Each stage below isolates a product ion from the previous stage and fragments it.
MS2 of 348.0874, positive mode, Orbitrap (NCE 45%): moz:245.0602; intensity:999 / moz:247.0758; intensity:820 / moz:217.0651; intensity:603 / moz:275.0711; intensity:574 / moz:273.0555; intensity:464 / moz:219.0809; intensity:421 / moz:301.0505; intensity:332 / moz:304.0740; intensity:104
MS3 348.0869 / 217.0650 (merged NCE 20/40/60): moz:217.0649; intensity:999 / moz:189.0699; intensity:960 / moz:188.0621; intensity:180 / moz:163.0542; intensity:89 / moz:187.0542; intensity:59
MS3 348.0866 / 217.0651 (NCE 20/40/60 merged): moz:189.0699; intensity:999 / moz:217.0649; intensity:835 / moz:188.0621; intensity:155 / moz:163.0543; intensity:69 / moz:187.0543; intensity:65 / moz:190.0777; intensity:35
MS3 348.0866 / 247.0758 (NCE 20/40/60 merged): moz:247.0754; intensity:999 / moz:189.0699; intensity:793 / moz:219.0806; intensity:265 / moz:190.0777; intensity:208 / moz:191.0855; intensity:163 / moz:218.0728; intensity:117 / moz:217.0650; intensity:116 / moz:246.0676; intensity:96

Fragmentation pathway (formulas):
C20H14NO5+, minus C4H5NO4 gives C16H9O+
C20H14NO5+, minus C4H5NO4 gives C16H9O+
C20H14NO5+, minus C3H3NO3 gives C17H11O2+
Question: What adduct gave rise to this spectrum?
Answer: [M+H]+
Question: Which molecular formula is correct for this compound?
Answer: C20H13NO5
Question: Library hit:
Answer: Helioxanthin derivative 5-4-2
Question: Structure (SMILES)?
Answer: c12ccc3cc4c(c(-c5ccc6c(c5)OCO6)c3c1OCO2)CNC4=O
